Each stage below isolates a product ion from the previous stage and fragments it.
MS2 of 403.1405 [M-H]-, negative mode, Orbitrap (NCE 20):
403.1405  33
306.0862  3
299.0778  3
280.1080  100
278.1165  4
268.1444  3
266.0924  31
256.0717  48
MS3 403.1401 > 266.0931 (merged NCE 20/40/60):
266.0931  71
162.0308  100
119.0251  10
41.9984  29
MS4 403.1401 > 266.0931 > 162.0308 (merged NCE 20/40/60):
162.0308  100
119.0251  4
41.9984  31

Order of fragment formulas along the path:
C22H19N4O4- -(C7H7NO2)-> C15H12N3O2- -(C8H8)-> C7H4N3O2-
Question: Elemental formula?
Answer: C22H20N4O4
Question: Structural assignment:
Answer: O=C(Cn1c(=O)n(CCc2ccccc2)c(=O)c2ncccc21)NCc1ccco1
